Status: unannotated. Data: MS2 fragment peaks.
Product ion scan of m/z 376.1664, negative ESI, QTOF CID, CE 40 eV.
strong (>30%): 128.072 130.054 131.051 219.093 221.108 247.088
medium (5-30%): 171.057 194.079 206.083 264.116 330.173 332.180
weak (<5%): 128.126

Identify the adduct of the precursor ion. [M-H]-
What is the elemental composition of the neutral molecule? C22H23N3O3
Inferred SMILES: O=C(O)C1CCCN(C(=O)CCc2nc3ccccc3n2-c2ccccc2)C1
